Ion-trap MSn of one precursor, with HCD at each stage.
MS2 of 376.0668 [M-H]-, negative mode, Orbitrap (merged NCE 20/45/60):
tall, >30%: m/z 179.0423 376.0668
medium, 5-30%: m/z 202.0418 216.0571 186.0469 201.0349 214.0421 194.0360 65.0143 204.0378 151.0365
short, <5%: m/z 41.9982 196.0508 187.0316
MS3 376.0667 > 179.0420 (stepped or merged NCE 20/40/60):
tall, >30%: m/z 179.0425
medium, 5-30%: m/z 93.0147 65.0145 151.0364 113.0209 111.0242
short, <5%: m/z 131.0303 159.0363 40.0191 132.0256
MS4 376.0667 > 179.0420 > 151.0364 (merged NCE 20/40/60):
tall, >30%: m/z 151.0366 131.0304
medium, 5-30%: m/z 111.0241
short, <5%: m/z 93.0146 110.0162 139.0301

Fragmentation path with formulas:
C18H13ClF2N3O2- -(C9H8ClNO2)-> C9H5F2N2- -(N2)-> C9H5F2-
1. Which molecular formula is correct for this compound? C18H14ClF2N3O2
2. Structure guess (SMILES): O=C(NCC(O)c1cccc(Cl)c1)c1cn[nH]c1-c1c(F)cccc1F
